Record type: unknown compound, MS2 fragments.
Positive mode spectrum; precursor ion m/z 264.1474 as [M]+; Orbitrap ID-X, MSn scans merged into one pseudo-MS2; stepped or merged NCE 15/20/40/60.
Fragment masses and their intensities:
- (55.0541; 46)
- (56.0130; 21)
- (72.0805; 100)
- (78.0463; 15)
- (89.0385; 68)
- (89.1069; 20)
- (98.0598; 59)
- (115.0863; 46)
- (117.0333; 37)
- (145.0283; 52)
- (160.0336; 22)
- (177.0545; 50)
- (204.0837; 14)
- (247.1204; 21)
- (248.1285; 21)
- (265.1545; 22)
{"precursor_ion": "C14H20N2O3+", "formula": "C14H20N2O3", "rdbe": "6", "groups": "amide; phenol; methoxy; primary amine; benzene ring", "name": "Feruloylputrescine", "smiles": "COc1cc(C=CC(=O)NCCCCN)ccc1O", "reported_from": "Solanum tuberosum, Nicotiana tabacum"}
